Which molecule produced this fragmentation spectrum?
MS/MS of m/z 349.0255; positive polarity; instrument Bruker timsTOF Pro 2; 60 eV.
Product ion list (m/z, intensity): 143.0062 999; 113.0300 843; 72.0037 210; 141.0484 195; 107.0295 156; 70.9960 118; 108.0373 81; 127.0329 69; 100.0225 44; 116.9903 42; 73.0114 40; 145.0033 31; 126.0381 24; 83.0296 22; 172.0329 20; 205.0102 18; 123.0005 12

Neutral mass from [M+H]+: 349.0255 - 1.0073 = 348.0182 Da.
Formula: C13H14ClFN2O2S2, +3.7 ppm, RDBE 7 (one of 142 candidates at 10 ppm).
Taking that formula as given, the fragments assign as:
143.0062 C7H5ClF+, loss of C6H10N2O2S2
108.0373 C7H5F+, loss of C6H10ClN2O2S2
107.0295 C7H4F+, loss of C6H11ClN2O2S2
Possible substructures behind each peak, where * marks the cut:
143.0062 *Cc1ccc(F)cc1Cl
108.0373 *Cc1ccc(F)cc1*
107.0295 *Cc1ccc(F)cc1*
Pretty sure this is c1(F)ccc(CN(C)S(=O)(=O)c2sc(C)nc2C)c(Cl)c1 - formula checks out as C13H14ClFN2O2S2.
